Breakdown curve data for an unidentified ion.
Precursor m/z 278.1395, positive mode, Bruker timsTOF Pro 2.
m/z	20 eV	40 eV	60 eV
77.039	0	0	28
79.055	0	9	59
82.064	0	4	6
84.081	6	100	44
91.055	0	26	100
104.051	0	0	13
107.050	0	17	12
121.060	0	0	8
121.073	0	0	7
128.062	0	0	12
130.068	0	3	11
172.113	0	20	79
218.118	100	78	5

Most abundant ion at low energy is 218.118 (C13H16NO2+); at high energy it is 91.055 (C7H7+).
Q: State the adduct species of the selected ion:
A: [M+H]+
Q: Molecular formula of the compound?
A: C15H19NO4
Q: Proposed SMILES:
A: C1CCCN(C(=O)C(OC)c2ccccc2)C1C(=O)O
Q: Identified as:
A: 1-(2-methoxy-2-phenylacetyl)piperidine-2-carboxylic acid
